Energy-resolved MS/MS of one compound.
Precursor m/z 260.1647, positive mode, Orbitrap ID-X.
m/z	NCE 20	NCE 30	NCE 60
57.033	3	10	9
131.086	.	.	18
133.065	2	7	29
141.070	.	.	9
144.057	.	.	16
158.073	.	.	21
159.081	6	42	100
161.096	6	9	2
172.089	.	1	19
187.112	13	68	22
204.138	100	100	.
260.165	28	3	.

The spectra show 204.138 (C13H18NO+) as the strongest signal at low energy, with 159.081 (C11H11O+) taking its place at high energy.
ADDUCT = [M+H]+
FORMULA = C16H21NO2
CLASS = Benzenoids > Indanes
NAME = Ramelteon
SMILES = CCC(=O)NCCC1CCc2ccc3c(c21)CCO3
